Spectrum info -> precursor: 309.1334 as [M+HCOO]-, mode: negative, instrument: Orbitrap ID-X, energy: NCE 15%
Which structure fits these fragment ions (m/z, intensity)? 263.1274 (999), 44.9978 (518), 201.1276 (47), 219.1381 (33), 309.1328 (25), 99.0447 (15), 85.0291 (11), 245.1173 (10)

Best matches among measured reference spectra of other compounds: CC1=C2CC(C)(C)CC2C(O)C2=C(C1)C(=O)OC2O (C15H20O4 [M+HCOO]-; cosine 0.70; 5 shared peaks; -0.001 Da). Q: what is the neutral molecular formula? C15H20O4. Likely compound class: Lipids and lipid-like molecules > Prenol lipids > Terpene lactones. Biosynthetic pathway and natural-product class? Terpenoids / Sesquiterpenoids / Germacrane sesquiterpenoids. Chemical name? (6Z,10E)-4-hydroxy-6-(hydroxymethyl)-10-methyl-3-methylidene-3a,4,5,8,9,11a-hexahydrocyclodeca[b]furan-2-one. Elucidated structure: C1(C)=CC2OC(=O)C(=C)C2C(O)CC(CO)=CCC1. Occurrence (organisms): Viguiera linearis, Viguiera hypargyrea, Podanthus mitiqui, among others.
